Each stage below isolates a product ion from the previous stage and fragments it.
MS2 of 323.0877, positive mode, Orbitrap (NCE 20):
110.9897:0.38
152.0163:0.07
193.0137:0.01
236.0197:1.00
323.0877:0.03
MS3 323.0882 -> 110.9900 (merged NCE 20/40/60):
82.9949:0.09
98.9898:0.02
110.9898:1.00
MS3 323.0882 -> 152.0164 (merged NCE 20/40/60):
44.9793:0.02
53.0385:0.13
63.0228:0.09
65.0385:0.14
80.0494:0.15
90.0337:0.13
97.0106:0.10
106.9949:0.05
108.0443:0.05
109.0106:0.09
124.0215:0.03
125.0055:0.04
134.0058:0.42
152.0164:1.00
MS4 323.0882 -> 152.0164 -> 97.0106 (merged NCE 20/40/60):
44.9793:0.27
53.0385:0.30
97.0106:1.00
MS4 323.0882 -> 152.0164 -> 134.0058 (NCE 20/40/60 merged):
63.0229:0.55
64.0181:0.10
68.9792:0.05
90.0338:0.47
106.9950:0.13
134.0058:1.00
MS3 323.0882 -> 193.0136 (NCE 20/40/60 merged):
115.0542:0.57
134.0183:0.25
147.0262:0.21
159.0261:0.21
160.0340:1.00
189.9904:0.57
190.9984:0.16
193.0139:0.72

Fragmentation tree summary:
C15H19N2O2S2+ -(C10H16N2OS)-> C5H3OS+
C15H19N2O2S2+ -(C8H13NOS)-> C7H6NOS+ -(C2HNO)-> C5H5S+
C15H19N2O2S2+ -(C8H13NOS)-> C7H6NOS+ -(H2O)-> C7H4NS+
{"adduct": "[M+H]+", "formula": "C15H18N2O2S2", "smiles": "c1ccc(C(CNC(=O)c2cccs2)N2CCOCC2)s1"}
